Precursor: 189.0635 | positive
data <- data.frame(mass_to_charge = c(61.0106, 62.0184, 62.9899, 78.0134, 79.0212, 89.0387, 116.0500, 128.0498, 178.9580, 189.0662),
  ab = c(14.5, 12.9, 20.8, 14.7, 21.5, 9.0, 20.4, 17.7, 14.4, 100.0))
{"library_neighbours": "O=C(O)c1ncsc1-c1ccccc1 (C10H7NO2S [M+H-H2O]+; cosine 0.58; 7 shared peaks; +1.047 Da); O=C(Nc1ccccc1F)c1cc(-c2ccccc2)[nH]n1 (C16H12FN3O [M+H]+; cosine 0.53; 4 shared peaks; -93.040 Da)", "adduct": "[M+Na]+", "formula": "C8H10N2O2", "rdbe": "5", "smiles": "O=C(O)c1cc2n(n1)CCCC2", "name": "4,5,6,7-Tetrahydropyrazolo[1,5-a]pyridine-2-carboxylic acid", "instrument": "Orbitrap ID-X", "collision_energy": "NCE 20/30/60 merged"}
